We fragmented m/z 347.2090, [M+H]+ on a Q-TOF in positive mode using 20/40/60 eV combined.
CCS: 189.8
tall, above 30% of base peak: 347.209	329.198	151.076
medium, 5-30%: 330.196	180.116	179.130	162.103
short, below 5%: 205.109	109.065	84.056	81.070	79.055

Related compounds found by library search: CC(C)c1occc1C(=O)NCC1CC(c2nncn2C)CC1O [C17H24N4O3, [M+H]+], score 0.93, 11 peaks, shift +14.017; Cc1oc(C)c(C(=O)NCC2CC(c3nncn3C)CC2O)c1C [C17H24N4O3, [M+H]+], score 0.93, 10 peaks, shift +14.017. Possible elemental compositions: C16H31N2O4P (-1.2 ppm), C18H26N4O3 (+3.6 ppm), C16H23FN8 (-3.6 ppm), C13H27ClN8O (+6.0 ppm), C17H30O7 (+7.4 ppm); 27 CHNOPSFCl formulas within 10 ppm. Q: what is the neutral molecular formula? C18H26N4O3. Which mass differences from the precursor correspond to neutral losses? H2O (water) to 329.198. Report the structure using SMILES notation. Cc1oc(C(C)C)cc1C(=O)NCC1CC(c2nncn2C)CC1O.
